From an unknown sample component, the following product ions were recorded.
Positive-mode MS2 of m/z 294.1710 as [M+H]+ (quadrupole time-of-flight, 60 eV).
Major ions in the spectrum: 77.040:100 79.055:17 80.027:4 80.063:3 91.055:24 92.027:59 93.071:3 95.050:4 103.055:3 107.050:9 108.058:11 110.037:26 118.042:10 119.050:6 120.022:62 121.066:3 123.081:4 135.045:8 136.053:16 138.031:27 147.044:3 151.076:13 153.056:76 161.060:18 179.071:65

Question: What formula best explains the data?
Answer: C16H23NO4
Question: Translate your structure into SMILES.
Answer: COc1cc(CNC2CCCCC2O)cc2c1OCCO2
Question: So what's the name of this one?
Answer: 2-{[(8-methoxy-2,3-dihydro-1,4-benzodioxin-6-yl)methyl]amino}cyclohexan-1-ol
